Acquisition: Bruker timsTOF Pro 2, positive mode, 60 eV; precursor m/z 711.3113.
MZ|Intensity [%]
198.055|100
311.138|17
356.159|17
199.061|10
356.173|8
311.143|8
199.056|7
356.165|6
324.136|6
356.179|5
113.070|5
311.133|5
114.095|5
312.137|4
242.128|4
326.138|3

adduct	[2M+H]+
formula	C19H21N3O4
fragments	356.159 C19H22N3O4+; 324.136 C18H18N3O3+; 311.138 C18H19N2O3+; 198.055 C12H8NO2+; 113.070 C5H9N2O+
groups	amide, methoxy, benzene ring, pyridine, pyrrolidine
smiles	COCC1(C(N)=O)CCCN1C(=O)c1ccc(Oc2ccccc2)nc1
